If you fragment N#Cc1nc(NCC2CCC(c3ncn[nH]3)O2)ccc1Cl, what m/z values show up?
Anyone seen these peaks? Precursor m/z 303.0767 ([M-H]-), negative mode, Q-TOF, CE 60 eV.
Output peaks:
30-100%: 108.057. 5-30%: 152.003	124.991	107.049	94.041. 0-5%: 130.042	129.033	96.020.
